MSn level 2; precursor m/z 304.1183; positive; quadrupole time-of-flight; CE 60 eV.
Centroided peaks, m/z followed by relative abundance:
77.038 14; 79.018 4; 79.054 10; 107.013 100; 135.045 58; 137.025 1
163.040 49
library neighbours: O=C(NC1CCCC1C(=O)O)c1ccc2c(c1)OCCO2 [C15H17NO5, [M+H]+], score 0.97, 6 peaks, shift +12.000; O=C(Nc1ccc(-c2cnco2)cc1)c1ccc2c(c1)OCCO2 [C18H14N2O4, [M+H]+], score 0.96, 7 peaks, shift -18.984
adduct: [M+H-NH3]+
candidate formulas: C15H26FO2PS (+0.2 ppm), C12H16F4N6 (+1.0 ppm), C16H20N2O5 (+1.1 ppm), C14H19F3N2O3 (+8.7 ppm), C11H24Cl2F2N4 (+9.3 ppm); 46 CHNOPSFCl formulas within 10 ppm
formula: C16H20N2O5
precursor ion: C16H18NO5+
fragments: 163.040 C9H7O3+; 135.045 C8H7O2+; 107.013 C6H3O2+; 79.054 C6H7+; 77.038 C6H5+
smiles: C1CCC(COC)(C(N)=O)N1C(=O)c1ccc2c(c1)OCCO2
